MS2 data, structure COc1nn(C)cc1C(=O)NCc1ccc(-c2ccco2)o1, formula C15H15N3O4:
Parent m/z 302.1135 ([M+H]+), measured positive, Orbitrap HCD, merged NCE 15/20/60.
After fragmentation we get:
91.054 <31>(C7H7+) 95.012 <9> 139.050 <47>(C6H7N2O2+) 147.044 <100>(C9H7O2+) 168.077 <10>(C7H10N3O2+)
